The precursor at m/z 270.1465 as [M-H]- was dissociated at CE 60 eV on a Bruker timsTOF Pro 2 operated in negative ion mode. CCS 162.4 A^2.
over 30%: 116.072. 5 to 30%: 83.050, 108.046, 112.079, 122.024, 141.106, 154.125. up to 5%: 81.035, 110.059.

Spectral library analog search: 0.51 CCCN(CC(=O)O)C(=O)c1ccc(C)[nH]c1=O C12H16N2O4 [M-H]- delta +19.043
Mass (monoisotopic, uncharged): 271.1532
Proposed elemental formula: C12H21N3O4
Substructures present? carboxylic acid, amide, urea, piperidine
What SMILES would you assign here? CC(C)N(CC(=O)O)C(=O)C1CCCN(C(N)=O)C1
